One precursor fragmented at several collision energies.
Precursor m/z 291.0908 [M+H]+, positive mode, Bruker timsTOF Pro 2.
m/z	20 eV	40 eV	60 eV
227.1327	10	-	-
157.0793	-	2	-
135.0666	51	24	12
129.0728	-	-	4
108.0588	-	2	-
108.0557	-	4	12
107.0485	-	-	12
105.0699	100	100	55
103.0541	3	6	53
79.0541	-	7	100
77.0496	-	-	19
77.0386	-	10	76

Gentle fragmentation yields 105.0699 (C8H9+) as the main ion, while stronger fragmentation makes 79.0541 (C6H7+) the main ion.
FRAGMENTS	108.0557 C5H6N3+, 105.0699 C8H9+, 103.0541 C8H7+, 79.0541 C6H7+, 77.0386 C6H5+
FORMULA	C13H14N4O2S
NAME	N-(4-cyano-3-methyl-1H-pyrazol-5-yl)-1-(3-methylphenyl)methanesulfonamide
SMILES	Cc1cccc(CS(=O)(=O)Nc2[nH]nc(C)c2C#N)c1
